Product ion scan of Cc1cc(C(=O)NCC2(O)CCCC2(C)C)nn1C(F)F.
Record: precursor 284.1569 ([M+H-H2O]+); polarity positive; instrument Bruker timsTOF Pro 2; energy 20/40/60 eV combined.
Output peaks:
+++ [30-100%] at m/z 188.0639 [C7H8F2N3O+] / 159.0372 [C6H5F2N2O+] / 109.0405 [C5H5N2O+].
++ [5-30%] at m/z 284.1591 [C14H20F2N3O+].
+ [0-5%] at m/z 176.0641 [C6H8F2N3O+] / 109.1022 [C8H13+].
Ion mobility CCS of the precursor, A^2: 165.4
